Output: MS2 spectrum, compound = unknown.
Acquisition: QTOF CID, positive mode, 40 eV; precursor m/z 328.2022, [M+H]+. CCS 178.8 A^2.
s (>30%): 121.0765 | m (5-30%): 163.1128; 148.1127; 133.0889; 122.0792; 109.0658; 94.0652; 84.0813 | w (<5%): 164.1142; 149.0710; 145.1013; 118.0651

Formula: C19H25N3O2
Smiles: CCc1ccc(C2CCCCN2C(=O)C2CCCc3[nH]ncc32)o1
